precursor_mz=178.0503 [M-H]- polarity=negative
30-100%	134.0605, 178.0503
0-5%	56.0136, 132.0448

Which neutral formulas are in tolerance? C4H10ClN5O (+1.1 ppm), C7H11F2NS (-2.5 ppm), C9H9NO3 (-3.7 ppm). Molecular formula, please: C9H9NO3. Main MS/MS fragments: 134.0605 C8H8NO-; 132.0448 C8H6NO-. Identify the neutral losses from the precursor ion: CO2 (carbon dioxide) to 134.0605, CH2O2 (formic acid (or H2O + CO)) to 132.0448. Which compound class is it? Benzoic acids and derivatives. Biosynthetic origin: Amino acids and Peptides; Small peptides; Aminoacids. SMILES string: C(=O)(NCC(=O)O)c1ccccc1. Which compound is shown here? Hippuric acid. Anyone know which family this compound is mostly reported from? Hominidae. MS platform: Orbitrap ID-X. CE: stepped or merged NCE 20/30/60.
